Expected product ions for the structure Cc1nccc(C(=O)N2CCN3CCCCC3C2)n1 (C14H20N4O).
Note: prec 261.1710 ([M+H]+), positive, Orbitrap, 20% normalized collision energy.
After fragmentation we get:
| M/Z | int [%] | label |
| ----- | ----- | ----- |
| 98.096 | 9 | C6H12N+ |
| 164.082 | 10 | C8H10N3O+ |
| 218.129 | 16 | C12H16N3O+ |
| 243.160 | 3 | C14H19N4+ |
| 259.155 | 2 |  |
| 261.171 | 100 | C14H21N4O+ |
